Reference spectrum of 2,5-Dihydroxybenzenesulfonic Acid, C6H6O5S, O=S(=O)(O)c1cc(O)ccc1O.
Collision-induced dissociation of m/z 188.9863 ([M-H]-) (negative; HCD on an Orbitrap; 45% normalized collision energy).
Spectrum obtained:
69.034 27
79.957 999
80.965 332
108.021 63
109.029 174
125.024 25
188.986 227
